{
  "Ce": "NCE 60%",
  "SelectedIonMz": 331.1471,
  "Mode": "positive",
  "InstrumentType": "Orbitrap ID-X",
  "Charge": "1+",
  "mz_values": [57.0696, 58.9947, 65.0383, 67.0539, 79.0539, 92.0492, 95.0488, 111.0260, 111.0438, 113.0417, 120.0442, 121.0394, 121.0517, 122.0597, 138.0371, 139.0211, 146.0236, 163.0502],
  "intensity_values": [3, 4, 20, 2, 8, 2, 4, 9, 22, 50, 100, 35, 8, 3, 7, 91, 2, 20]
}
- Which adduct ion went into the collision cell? [M+H]+
- Formula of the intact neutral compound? C18H22N2O2S
- Main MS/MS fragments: 163.0502 C8H7N2O2+, 139.0211 C7H7OS+, 120.0442 C7H6NO+, 113.0417 C6H9S+, 65.0383 C5H5+
- Diagnostic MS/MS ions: 57.0696 = butyl cation
- Common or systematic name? N'-(4-isobutoxybenzylidene)-4,5-dimethyl-3-thiophenecarbohydrazide
- Identify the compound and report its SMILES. Cc1scc(C(=O)NN=Cc2ccc(OCC(C)C)cc2)c1C
